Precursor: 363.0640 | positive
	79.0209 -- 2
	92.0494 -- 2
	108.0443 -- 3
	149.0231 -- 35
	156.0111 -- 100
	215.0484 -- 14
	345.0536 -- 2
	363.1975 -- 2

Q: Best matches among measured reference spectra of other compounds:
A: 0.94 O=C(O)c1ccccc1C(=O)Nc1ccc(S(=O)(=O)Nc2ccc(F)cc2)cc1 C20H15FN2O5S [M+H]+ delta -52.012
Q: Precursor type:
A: [M+H]+
Q: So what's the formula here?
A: C16H14N2O6S
Q: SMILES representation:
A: CC(=O)NS(=O)(=O)c1ccc(NC(=O)c2ccccc2C(=O)O)cc1
Q: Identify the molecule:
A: Phthalylsulfacetamide
Q: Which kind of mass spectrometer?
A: Orbitrap ID-X
Q: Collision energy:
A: 20% (normalized)
